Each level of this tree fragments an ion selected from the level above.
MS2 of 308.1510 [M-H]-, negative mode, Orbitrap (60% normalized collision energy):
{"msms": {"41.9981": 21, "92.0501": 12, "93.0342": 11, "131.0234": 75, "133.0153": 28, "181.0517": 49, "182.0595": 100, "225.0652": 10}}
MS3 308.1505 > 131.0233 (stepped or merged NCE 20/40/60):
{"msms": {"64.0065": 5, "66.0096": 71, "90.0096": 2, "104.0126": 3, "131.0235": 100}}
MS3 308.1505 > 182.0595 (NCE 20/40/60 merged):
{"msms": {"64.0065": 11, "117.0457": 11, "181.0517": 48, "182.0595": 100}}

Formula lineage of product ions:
C17H18N5O- -(C12H17O)-> C5HN5-
C17H18N5O- -(C7H12NO)-> C10H6N4-
1. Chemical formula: C17H19N5O
2. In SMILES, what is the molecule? c1ccc(Oc2nc(NC3CCCCC3)c3[nH]cnc3n2)cc1
